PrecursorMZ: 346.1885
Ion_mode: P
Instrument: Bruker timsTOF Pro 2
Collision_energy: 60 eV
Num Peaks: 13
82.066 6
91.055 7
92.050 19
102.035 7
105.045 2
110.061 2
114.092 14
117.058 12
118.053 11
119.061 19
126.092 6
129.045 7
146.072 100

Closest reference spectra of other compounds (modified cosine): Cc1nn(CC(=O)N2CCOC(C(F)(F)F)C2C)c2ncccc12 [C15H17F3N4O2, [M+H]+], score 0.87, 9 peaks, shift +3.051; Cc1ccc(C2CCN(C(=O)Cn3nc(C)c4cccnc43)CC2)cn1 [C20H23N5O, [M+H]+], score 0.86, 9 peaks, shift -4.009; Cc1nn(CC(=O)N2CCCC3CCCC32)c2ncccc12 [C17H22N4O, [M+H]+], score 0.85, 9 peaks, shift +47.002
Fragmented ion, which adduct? [M+H]+
Formulas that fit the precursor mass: C12H26F3N5OS (+0.6 ppm), C17H23N5O3 (+3.3 ppm), C13H27F3N3O2P (+5.6 ppm), C14H27N5O3S (-6.5 ppm), C16H28ClF4N (-9.9 ppm); 37 CHNOPSFCl formulas within 10 ppm
Give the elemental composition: C17H23N5O3
Can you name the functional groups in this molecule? amide, methoxy, pyridine, pyrrolidine, pyrazole
SMILES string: CNC(=O)C1(COC)CCCN1C(=O)Cn1nc(C)c2cccnc21
